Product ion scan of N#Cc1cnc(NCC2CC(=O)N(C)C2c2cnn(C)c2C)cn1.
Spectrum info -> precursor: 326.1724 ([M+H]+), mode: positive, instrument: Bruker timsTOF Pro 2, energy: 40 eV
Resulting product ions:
# +++ (30-100%)
135.092 [C8H11N2+]; 163.088 [C9H11N2O+]
# ++ (5-30%)
106.065 [C7H8N+]; 108.081; 109.077 [C6H9N2+]; 110.059 [C6H8NO+]; 118.067 [C8H8N+]; 133.078 [C8H9N2+]; 147.091; 149.109 [C9H13N2+]; 175.086 [C10H11N2O+]; 194.129 [C10H16N3O+]; 206.128
# + (0-5%)
132.068 [C8H8N2+]; 138.125
